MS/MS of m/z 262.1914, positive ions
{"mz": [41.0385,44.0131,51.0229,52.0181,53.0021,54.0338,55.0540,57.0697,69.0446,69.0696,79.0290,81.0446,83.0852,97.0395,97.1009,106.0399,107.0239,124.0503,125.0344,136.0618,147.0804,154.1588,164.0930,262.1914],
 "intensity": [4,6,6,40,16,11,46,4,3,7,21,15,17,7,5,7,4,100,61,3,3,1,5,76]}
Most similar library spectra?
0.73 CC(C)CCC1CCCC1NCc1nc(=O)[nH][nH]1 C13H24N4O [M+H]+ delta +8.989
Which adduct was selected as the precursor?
[M+H]+
Possible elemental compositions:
C15H23N3O (0.0 ppm), C12H24FN3O2 (-4.3 ppm)
Formula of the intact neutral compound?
C15H23N3O
Formula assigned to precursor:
C15H24N3O+
MS2 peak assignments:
124.0503 C5H6N3O+, 83.0852 C6H11+, 79.0290 C4H3N2+, 55.0540 C4H7+, 52.0181 C3H2N+
Notes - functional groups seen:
amide
Structure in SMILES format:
CC(CCC1CCCCC1)NC(=O)c1cccnn1
Instrument:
Orbitrap ID-X, MSn scans merged into one pseudo-MS2
Collision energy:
NCE 15/20/30/40/60 merged
